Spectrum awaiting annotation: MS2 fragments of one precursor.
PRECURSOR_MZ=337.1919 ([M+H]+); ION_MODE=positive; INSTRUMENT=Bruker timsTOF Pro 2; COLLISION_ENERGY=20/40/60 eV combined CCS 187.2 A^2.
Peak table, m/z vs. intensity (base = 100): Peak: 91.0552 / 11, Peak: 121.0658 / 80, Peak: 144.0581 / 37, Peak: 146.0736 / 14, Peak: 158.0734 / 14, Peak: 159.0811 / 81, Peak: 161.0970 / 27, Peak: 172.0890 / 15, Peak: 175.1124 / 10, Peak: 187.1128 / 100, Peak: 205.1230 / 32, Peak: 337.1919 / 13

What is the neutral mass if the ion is [M+H]+? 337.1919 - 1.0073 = 336.1846 Da.
Accurate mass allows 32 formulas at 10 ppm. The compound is C21H24N2O2 (+2.5 ppm, 11 rings plus double bonds).
Formulas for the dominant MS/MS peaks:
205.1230 C13H17O2+, loss of C8H8N2
187.1128 C13H15O+, loss of C8H10N2O
172.0890 C12H12O+, loss of C9H13N2O
161.0970 C11H13O+, loss of C10H12N2O
159.0811 C11H11O+, loss of C10H14N2O
158.0734 C11H10O+, loss of C10H15N2O
146.0736 C10H10O+, loss of C11H15N2O
144.0581 C10H8O+, loss of C11H17N2O
121.0658 C8H9O+, loss of C13H16N2O
Here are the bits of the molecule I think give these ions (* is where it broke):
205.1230 *CC1(c2ccc(OC)cc2)CCOCC1
172.0890 *CC1(c2ccc(*)cc2)CCOCC1
161.0970 *c1ccc(C2(*)CCOCC2)cc1
159.0811 *c1ccc(C2(*)CCOCC2)cc1
Compound: 4-[({[4-(4-methoxyphenyl)oxan-4-yl]methyl}amino)methyl]benzonitrile. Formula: C21H24N2O2. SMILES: COc1ccc(C2(CNCc3ccc(C#N)cc3)CCOCC2)cc1.
